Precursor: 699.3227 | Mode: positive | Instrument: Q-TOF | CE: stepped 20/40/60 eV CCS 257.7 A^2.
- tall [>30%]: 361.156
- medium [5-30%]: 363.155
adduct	[2M+Na]+
formula	C17H26N2O3S
